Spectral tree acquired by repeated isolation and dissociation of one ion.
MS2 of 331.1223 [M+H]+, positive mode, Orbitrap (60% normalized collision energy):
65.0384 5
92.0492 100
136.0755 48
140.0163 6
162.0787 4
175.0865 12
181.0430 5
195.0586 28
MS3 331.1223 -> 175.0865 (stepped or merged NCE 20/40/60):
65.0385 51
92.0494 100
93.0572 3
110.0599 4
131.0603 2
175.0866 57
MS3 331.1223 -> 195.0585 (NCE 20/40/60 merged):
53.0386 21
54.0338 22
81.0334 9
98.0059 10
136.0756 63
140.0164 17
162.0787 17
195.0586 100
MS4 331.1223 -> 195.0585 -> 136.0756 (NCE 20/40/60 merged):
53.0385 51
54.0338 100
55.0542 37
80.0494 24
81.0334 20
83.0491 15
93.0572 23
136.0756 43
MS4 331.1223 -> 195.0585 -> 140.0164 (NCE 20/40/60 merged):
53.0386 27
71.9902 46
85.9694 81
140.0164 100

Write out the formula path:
C16H19N4O2S+ -(C6H8N2OS)-> C10H11N2O+
C16H19N4O2S+ -(C7H8N2O)-> C9H11N2OS+ -(CHNS)-> C8H10NO+
C16H19N4O2S+ -(C7H8N2O)-> C9H11N2OS+ -(C3H5N)-> C6H6NOS+
Question: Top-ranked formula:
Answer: C16H18N4O2S
Question: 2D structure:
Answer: CCc1cc(=O)n2c(n1)SCC2CC(=O)NCc1ccncc1
